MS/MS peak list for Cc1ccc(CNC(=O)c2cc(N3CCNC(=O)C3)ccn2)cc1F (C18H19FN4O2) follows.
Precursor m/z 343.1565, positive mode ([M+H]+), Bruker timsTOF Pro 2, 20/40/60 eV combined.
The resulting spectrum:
77.040	7
97.046	2	C6H6F+
103.055	12
123.061	100	C8H8F+
176.083	6
221.104	6	C10H13N4O2+
343.157	75	C18H20FN4O2+
CCS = 190.6
